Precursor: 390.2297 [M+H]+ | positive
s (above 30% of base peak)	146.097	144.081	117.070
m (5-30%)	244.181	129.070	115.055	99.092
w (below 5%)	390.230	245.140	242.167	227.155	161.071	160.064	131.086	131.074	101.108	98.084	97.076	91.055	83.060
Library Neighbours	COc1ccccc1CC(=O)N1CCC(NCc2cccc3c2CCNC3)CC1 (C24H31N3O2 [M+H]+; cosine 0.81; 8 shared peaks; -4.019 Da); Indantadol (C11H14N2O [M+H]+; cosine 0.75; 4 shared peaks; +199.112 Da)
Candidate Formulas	C20H36FNOS2 (+0.5 ppm), C23H27N5O (+2.2 ppm), C19H32FNO6 (+2.7 ppm), C15H34ClF2N5S (+8.4 ppm); 44 CHNOPSFCl formulas within 10 ppm
Formula	C23H27N5O
Fragments	244.181 C15H22N3+; 161.071 C9H9N2O+; 146.097 C10H12N+; 144.081 C10H10N+; 129.070 C10H9+; 117.070 C9H9+; 115.055 C9H7+; 99.092 C5H11N2+
Groups	secondary amine; tertiary amine; benzene ring; piperazine; pyrimidine
Smiles	O=c1[nH]c(CN2CCN(Cc3cccc4c3CCNC4)CC2)nc2ccccc12
Instrument	Bruker timsTOF Pro 2
Collision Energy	40 eV
Ccs	193.9
